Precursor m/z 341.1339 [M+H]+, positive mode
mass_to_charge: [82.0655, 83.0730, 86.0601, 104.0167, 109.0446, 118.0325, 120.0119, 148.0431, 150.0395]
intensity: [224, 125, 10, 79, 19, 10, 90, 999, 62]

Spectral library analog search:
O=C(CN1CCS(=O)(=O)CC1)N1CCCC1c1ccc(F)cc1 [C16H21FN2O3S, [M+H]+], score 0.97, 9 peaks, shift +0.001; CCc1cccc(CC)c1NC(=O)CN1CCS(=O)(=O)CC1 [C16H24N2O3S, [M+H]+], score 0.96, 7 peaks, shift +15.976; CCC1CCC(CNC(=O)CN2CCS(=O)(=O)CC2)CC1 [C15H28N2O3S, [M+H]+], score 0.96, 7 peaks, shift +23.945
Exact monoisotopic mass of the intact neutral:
340.1257
Possible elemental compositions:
C17H25O3PS (+1.2 ppm), C16H21FN2O3S (+2.7 ppm), C18H22ClFO3 (+7.3 ppm); 69 CHNOPSFCl formulas within 10 ppm
Which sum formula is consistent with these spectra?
C16H21FN2O3S
Functional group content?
amide, sulfone, tertiary amine, benzene ring, pyrrolidine, aryl fluoride
What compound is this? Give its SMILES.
O=C(CN1CCS(=O)(=O)CC1)N1CCCC1c1cccc(F)c1
Name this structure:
4-{2-[2-(3-fluorophenyl)pyrrolidin-1-yl]-2-oxoethyl}-1lambda6-thiomorpholine-1,1-dione
MS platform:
Bruker timsTOF Pro 2
Which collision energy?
60 eV
CCS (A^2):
180.4
